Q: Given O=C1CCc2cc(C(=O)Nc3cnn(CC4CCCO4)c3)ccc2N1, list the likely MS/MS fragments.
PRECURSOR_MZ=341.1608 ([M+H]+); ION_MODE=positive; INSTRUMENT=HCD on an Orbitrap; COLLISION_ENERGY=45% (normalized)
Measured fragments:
43.0179:34[C2H3O+] 55.0542:6[C4H7+] 57.0699:12[C4H9+] 67.0542:26[C5H7+] 82.0651:3 85.0647:22[C5H9O+] 148.0756:2[C9H10NO+] 174.0551:100[C10H8NO2+] 257.1034:9[C13H13N4O2+]
